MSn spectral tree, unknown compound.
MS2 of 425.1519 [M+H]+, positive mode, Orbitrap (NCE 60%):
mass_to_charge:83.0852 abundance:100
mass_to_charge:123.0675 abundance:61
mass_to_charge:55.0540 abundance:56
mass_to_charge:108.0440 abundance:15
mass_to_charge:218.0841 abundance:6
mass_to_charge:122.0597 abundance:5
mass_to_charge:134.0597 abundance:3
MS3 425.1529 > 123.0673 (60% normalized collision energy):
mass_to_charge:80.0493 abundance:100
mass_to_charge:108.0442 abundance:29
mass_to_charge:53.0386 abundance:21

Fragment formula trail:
C23H25N2O4S+ -(C16H16NO3S)-> C7H9NO+
Which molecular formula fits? C23H24N2O4S. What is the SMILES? c12cccnc1c(S(=O)(=O)N(C(=O)C1CCCCC1)c1ccc(OC)cc1)ccc2.
